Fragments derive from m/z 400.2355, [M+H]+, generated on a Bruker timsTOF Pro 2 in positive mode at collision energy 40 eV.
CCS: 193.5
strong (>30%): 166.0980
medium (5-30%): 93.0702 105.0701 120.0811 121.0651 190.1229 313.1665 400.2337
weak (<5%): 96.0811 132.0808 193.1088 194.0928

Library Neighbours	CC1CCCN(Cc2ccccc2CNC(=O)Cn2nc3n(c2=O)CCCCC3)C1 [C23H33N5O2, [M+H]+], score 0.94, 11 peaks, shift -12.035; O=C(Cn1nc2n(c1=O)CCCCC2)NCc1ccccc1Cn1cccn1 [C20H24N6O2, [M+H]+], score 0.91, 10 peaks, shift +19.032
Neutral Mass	399.2270
Formula	C21H29N5O3
Smiles	O=C(Cn1nc2n(c1=O)CCCCC2)NCc1ccccc1CN1CCOCC1
